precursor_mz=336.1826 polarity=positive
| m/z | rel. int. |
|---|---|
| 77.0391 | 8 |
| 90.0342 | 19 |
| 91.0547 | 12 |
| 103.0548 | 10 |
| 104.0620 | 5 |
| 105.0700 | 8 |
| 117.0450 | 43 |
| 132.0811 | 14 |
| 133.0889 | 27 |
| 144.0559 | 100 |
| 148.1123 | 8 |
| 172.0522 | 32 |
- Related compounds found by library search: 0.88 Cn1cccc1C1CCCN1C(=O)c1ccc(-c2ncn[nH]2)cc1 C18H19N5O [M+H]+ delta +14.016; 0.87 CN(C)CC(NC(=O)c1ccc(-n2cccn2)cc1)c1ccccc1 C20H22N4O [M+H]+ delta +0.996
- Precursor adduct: [M+H]+
- Molecule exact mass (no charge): 335.1746
- Chemical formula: C19H21N5O
- Name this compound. N-[2-(dimethylamino)-1-phenylethyl]-4-(1H-1,2,4-triazol-5-yl)benzamide
- What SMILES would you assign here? CN(C)CC(NC(=O)c1ccc(-c2ncn[nH]2)cc1)c1ccccc1
- Instrument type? Bruker timsTOF Pro 2
- CE: 60 eV
- CCS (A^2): 190.5
